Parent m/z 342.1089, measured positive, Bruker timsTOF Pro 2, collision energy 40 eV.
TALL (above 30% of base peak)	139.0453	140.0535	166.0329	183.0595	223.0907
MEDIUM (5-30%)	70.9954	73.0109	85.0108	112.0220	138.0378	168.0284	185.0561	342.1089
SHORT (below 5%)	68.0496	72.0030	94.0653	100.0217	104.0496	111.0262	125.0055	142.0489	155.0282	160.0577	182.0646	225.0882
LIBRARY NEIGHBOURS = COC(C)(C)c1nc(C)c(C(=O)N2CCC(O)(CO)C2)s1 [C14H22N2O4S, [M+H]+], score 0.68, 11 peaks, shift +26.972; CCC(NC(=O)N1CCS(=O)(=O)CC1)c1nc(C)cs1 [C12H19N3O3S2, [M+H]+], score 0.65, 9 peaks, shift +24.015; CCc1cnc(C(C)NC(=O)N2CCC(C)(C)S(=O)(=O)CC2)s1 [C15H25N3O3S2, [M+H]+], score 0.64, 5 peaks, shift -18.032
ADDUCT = [M+H]+
FORMULA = C15H17F2N3O2S
SMILES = Cc1nc(C2CC2)sc1C(=O)NC(C)(C)c1cc(C(F)F)on1
